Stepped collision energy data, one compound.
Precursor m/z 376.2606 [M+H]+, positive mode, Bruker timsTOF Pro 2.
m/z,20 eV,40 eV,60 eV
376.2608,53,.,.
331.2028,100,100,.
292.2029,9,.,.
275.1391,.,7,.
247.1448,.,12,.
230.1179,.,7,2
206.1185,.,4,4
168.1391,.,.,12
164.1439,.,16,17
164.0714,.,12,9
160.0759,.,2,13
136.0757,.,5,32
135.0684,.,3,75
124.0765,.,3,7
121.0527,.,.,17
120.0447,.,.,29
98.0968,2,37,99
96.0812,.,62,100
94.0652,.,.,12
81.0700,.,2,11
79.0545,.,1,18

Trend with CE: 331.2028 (C19H27N2O3+) dominant early, 96.0812 (C6H10N+) dominant late.
1. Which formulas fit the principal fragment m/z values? 331.2028 C19H27N2O3+; 247.1448 C14H19N2O2+; 168.1391 C10H18NO+; 164.1439 C11H18N+; 164.0714 C9H10NO2+; 160.0759 C10H10NO+; 136.0757 C8H10NO+; 135.0684 C8H9NO+
2. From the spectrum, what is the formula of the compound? C21H33N3O3
3. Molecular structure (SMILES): COc1ccc(C(=O)N(C)C)cc1NCC1CCN(C(=O)CC(C)C)CC1
4. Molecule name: 4-methoxy-N,N-dimethyl-3-({[1-(3-methylbutanoyl)piperidin-4-yl]methyl}amino)benzamide
